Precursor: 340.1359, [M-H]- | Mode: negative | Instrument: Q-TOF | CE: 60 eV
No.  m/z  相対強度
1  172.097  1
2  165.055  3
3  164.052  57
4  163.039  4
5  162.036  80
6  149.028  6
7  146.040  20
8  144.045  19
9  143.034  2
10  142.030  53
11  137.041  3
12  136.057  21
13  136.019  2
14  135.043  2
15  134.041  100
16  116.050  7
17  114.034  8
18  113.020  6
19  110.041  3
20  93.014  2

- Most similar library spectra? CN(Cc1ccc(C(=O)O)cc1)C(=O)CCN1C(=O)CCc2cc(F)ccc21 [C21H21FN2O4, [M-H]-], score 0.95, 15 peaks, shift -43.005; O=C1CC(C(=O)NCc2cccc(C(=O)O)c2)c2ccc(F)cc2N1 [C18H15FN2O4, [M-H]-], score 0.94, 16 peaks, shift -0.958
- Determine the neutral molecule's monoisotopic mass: 341.1439
- Possible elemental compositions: C17H21F2NO4 (-2.0 ppm), C16H19N7S (+2.7 ppm), C13H17F2N7O2 (+5.9 ppm), C9H24N7O3PS (+9.6 ppm), C12H21F2N3O6 (+9.8 ppm); 50 CHNOPSFCl formulas within 10 ppm
- What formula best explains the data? C17H21F2NO4
- MS2 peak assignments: 164.052 C9H7FNO-, 162.036 C9H5FNO-, 134.041 C8H5FN-
- SMILES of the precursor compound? O=C(CCc1cccc(F)c1F)NCC(C(=O)O)C1CCOCC1
